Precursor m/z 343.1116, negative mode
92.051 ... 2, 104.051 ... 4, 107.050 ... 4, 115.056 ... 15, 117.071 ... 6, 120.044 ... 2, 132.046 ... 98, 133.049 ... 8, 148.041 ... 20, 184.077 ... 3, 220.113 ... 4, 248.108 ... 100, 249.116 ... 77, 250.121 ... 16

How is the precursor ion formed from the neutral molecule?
[M-H]-
Candidate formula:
C18H20N2O3S
Annotated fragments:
249.116 C17H15NO-; 248.108 C17H14NO-; 132.046 C8H6NO-; 117.071 C9H9-; 115.056 C9H7-
Structure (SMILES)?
CNS(=O)(=O)c1ccc(NC(=O)c2ccc3c(c2)CCC3)cc1C
Name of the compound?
N-[3-methyl-4-(methylsulfamoyl)phenyl]-2,3-dihydro-1H-indene-5-carboxamide
Instrument:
Bruker timsTOF Pro 2
Collision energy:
60 eV
Collision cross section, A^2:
191.1
